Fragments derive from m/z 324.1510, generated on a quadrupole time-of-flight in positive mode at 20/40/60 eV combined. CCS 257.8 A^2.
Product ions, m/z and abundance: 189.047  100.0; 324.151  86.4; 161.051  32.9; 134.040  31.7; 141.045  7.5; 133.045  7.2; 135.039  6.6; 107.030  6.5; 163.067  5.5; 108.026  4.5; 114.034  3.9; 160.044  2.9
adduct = [M+H]+
formula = C19H18FN3O
groups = amide; benzene ring; pyrazole; aryl fluoride
smiles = CCc1cccc(C)c1NC(=O)c1ccc(-n2cccn2)c(F)c1
name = N-(2-ethyl-6-methylphenyl)-3-fluoro-4-(1H-pyrazol-1-yl)benzamide
